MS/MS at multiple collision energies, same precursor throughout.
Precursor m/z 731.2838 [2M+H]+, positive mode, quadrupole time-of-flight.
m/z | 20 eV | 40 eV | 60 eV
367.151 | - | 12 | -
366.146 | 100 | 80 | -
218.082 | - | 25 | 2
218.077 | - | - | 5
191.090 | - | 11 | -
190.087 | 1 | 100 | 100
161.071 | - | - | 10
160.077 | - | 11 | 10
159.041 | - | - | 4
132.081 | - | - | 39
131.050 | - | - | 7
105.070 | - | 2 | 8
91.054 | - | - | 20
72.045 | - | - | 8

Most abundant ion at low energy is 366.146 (C20H20N3O4+); at high energy it is 190.087 (C11H12NO2+).
FORMULA	C20H19N3O4
SMILES	c1ccccc1C1C(c2nc(-c3cccc(OC)c3)no2)OCC(=O)N1C
